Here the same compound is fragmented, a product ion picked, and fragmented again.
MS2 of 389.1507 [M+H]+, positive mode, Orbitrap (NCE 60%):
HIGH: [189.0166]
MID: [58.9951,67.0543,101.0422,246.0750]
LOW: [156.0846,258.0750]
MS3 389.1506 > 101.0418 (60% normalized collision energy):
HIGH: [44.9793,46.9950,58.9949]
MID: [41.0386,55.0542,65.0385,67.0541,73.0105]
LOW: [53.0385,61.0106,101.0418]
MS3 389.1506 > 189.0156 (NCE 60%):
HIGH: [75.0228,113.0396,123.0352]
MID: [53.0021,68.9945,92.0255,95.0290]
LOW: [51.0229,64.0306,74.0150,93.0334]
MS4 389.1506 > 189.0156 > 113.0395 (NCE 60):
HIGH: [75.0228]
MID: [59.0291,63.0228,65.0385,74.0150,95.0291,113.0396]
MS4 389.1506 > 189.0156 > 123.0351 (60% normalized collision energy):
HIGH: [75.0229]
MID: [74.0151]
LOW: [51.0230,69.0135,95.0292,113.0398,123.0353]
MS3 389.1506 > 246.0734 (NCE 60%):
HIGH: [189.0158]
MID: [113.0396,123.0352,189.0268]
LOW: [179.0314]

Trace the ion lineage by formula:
C18H24F3N2O2S+ -(C13H15F3N2O2)-> C5H9S+
C18H24F3N2O2S+ -(C10H20N2S)-> C8H4F3O2+
C18H24F3N2O2S+ -(C7H13NS)-> C11H11F3NO2+
formula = C18H23F3N2O2S
smiles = O=C(c1ccc(OC(F)(F)F)cc1)N1CCCN(C2CCSCC2)CC1
